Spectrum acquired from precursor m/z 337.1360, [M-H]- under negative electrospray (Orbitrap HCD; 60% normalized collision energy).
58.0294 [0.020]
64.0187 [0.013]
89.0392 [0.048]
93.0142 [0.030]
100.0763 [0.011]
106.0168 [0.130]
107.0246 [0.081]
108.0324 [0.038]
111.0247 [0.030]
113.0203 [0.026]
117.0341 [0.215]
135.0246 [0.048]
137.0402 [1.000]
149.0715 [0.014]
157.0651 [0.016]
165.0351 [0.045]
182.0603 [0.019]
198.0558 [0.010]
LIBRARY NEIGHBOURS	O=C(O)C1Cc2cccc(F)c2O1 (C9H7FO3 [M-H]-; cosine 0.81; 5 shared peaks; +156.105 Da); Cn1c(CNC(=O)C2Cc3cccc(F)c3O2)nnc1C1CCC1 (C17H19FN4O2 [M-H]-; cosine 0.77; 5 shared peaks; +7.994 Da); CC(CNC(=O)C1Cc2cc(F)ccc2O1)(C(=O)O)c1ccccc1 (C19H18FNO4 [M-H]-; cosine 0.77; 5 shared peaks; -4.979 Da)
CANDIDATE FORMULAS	C12H21ClF2N6O (-0.2 ppm), C22H23ClO (-1.4 ppm), C15H22F4N2S (-2.1 ppm), C17H20F2N2O3 (-2.7 ppm); 27 CHNOPSFCl formulas within 5 ppm
FORMULA	C17H20F2N2O3
SMILES	CC(C)N1C(=O)CCC1C(=O)NC1(c2c(F)cccc2F)COC1
